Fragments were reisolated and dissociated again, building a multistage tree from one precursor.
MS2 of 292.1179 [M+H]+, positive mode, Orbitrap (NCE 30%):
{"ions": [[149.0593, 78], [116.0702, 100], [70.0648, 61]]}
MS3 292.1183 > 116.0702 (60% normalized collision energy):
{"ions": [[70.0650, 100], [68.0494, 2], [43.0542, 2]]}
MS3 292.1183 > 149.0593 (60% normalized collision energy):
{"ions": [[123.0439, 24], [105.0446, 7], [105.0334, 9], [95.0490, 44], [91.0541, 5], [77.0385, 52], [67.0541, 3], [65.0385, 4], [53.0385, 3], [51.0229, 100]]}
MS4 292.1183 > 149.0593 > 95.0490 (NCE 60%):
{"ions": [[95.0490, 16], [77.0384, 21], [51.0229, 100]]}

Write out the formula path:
C15H18NO5+ -(C10H8O3)-> C5H10NO2+
C15H18NO5+ -(C6H9NO3)-> C9H9O2+ -(C3H2O)-> C6H7O+
Which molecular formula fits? C15H17NO5
What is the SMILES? O=C(O)C1CCCN1C(=O)Cc1ccc2c(c1)OCCO2
